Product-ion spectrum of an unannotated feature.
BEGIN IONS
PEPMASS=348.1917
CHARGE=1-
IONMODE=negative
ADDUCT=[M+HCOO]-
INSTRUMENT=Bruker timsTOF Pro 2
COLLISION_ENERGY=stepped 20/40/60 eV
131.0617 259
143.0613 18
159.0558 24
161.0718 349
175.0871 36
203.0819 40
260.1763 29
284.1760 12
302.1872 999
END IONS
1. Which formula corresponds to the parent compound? C17H25N3O2
2. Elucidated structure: CC(=O)Nc1ccc(C)cc1NCC(=O)N1CCC(C)CC1
